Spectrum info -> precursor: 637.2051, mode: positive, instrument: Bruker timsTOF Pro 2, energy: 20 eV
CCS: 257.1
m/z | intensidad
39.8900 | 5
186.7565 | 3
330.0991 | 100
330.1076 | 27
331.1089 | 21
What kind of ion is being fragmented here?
[2M+Na]+
Formula:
C15H18ClN3O2
